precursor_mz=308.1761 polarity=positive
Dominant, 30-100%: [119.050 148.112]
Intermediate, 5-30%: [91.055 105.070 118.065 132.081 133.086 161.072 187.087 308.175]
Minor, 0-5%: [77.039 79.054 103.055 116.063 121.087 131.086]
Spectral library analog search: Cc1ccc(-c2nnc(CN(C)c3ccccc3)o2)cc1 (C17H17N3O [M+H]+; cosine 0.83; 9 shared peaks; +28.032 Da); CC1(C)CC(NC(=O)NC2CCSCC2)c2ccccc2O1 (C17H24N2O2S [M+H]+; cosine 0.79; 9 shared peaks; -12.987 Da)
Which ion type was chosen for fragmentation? [M+H]+
Formula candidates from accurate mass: C11H23ClFN7 (+0.2 ppm), C19H21N3O (+1.2 ppm), C9H19F2N9O (+2.5 ppm), C14H27FNO3P (-7.9 ppm); 17 CHNOPSFCl formulas within 10 ppm
Which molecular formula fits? C19H21N3O
Key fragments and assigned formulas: 187.087 C11H11N2O+, 161.072 C9H9N2O+, 148.112 C10H14N+, 132.081 C9H10N+, 91.055 C7H7+
Molecular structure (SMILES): Cc1ccc(-c2nnc(C(C)Nc3cc(C)ccc3C)o2)cc1
Instrument: Bruker timsTOF Pro 2
Energy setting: 20/40/60 eV combined
CCS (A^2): 180.2
